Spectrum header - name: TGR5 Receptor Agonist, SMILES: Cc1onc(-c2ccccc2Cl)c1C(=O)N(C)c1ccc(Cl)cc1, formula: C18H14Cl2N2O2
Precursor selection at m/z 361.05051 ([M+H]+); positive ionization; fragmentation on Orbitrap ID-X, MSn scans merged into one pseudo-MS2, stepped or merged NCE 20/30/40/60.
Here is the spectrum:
m/z: 72.98392 | I: 0.073 / m/z: 75.02291 | I: 0.295 C6H3+ / m/z: 122.99957 | I: 0.336 C7H4Cl+ / m/z: 129.01017 | I: 0.118 / m/z: 139.00578 | I: 0.120 / m/z: 150.01051 | I: 0.393 C8H5ClN+ / m/z: 178.00558 | I: 1.000 C9H5ClNO+ / m/z: 361.05086 | I: 0.081 C18H15Cl2N2O2+
